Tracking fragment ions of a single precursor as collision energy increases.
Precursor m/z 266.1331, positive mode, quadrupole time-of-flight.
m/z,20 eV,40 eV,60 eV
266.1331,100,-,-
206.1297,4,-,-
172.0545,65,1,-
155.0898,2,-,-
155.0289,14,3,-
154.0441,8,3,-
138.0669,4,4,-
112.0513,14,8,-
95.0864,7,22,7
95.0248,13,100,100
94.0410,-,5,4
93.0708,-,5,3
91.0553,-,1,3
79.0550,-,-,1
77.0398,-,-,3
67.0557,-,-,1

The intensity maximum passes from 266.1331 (C13H20N3OS+) at low energy to 95.0248 (C4H3N2O+) at high energy.
Question: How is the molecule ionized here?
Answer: [M+H]+
Question: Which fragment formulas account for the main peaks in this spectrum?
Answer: 172.0545 C6H10N3OS+; 155.0289 C6H7N2OS+; 112.0513 C4H6N3O+; 95.0864 C7H11+; 95.0248 C4H3N2O+
Question: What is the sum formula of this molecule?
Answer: C13H19N3OS
Question: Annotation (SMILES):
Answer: O=C(c1cc[nH]n1)N1CCSC2(CCCCC2)C1
